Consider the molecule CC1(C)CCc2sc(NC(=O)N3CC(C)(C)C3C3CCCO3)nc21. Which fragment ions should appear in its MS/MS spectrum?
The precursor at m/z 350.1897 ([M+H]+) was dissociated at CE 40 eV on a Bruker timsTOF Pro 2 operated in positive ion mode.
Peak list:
71.050:0.04
97.065:0.02
109.102:0.03
138.128:0.04
139.112:0.09
156.139:0.10
169.080:0.12
195.059:1.00
CCS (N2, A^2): 186.5
